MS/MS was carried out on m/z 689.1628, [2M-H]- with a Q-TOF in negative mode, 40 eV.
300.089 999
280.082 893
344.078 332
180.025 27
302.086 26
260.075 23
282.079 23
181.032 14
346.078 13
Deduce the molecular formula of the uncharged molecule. C15H17F2NO4S
functional_groups: carboxylic acid, sulfonamide, benzene ring, piperidine
Candidate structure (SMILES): O=C(O)C1CN(S(=O)(=O)c2ccc3c(c2)CCC3)CCC1(F)F
Compound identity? 1-(2,3-dihydro-1H-indene-5-sulfonyl)-4,4-difluoropiperidine-3-carboxylic acid
